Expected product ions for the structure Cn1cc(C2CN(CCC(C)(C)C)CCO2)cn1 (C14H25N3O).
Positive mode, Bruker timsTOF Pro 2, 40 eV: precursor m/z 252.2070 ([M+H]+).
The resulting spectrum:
MEDIUM, 5–30 % | 107.0615 [C6H7N2+] 167.1061 [C8H13N3O+] 96.0687 [C5H8N2+] 252.2067 [C14H26N3O+] 83.0607 [C4H7N2+] 97.0770 [C5H9N2+] 207.1736 80.0501 [C5H6N+] 127.0871 [C6H11N2O+] 82.0654 [C5H8N+] 121.0770 [C7H9N2+] 122.0716 [C6H8N3+] 128.1445 [C8H18N+] 208.1795
TALL, > 30 % | 136.0878 [C7H10N3+] 109.0770 [C6H9N2+] 123.0814 [C8H11O+] 125.0716 [C6H9N2O+] 95.0611 [C5H7N2+] 168.1138 [C8H14N3O+]
Ion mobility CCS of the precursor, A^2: 167.6
